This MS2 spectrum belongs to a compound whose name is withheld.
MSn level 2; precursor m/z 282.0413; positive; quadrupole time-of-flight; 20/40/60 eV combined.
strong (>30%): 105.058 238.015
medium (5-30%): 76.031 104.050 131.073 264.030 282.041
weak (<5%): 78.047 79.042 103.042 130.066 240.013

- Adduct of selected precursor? [M+H]+
- Elemental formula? C10H10F3NO3S
- Any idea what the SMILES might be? c1cc(N2CC(O)C2)ccc1S(=O)(=O)C(F)(F)F
